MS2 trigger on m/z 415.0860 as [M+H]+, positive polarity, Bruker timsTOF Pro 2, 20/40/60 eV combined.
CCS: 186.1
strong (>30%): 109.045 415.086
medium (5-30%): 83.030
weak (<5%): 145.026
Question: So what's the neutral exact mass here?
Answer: 414.0774
Question: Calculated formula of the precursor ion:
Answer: C17H15F4N4O2S+
Question: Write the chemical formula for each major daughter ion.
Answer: 109.045 C7H6F+
Question: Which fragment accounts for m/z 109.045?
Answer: C7H6F+
Question: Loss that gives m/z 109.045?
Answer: C10H9F3N4O2S
Question: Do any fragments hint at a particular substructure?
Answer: 109.045 = fluorobenzyl
Question: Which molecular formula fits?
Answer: C17H14F4N4O2S
Question: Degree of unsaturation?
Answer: 11
Question: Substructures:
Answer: sulfonamide, benzene ring, trifluoromethyl, aryl fluoride
Question: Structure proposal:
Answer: c1(S(=O)(=O)Nc2nnn(Cc3ccccc3F)c2C)cccc(C(F)(F)F)c1
